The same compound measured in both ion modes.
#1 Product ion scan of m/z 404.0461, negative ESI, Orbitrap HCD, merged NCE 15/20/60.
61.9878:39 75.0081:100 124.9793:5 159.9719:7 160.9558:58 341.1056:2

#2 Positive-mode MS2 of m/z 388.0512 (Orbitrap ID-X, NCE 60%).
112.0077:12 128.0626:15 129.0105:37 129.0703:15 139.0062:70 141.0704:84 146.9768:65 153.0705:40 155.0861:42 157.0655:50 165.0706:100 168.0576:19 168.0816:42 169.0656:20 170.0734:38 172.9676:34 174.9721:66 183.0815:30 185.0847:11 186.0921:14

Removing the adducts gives 405.0534 from 404.0461 as [M-H]-, 405.0545 from 388.0512 as [M+H-H2O]+.
Which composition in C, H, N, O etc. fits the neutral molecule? C20H17Cl2NO4. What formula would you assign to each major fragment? from the [M+H-H2O]+ precursor, 174.9721 C7H5Cl2O+, 157.0655 C11H9O+, 155.0861 C12H11+, 146.9768 C6H5Cl2+, 141.0704 C11H9+. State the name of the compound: 2-(2,4-dichlorophenoxy)-N-{2-[4-(furan-2-yl)phenyl]-2-hydroxyethyl}acetamide. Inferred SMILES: N(CC(O)c1ccc(-c2ccco2)cc1)C(=O)COc1ccc(Cl)cc1Cl.
